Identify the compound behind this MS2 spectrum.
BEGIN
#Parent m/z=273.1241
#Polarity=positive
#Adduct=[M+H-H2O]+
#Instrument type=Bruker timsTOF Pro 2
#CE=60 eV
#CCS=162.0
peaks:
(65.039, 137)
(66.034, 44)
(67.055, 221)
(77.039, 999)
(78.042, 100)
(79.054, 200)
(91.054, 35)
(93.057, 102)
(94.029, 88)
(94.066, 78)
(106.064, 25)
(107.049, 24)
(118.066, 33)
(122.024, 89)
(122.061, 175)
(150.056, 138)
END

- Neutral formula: C15H18N2O4
- Annotation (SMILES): O=C(NC1CC1C1CC1C(=O)O)c1coc(C2CCC2)n1
